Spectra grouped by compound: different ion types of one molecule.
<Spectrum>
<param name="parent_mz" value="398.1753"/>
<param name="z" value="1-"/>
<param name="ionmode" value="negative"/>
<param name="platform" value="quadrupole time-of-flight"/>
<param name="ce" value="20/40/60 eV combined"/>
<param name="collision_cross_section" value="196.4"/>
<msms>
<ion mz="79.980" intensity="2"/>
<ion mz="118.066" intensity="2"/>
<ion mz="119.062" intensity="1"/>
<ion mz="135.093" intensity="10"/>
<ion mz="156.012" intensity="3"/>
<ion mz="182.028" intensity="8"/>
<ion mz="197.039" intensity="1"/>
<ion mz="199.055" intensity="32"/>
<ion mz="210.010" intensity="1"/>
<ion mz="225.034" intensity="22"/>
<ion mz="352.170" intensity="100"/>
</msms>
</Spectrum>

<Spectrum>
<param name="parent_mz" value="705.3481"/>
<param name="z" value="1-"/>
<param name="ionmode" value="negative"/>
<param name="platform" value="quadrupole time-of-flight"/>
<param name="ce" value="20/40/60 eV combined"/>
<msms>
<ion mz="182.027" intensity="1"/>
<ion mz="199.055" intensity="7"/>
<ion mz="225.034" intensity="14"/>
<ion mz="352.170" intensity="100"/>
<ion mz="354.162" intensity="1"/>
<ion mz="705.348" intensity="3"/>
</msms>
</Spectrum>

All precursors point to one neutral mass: 353.1771 from 398.1753 as [M+HCOO]-; 353.1777 from 705.3481 as [2M-H]-.
Which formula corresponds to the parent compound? C17H27N3O3S
What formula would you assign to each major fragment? from the [2M-H]- precursor, 352.170 C17H26N3O3S-, 225.034 C9H9N2O3S-
Candidate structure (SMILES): CC(NC(=O)NC1CCCCCCC1)c1cccc(S(N)(=O)=O)c1
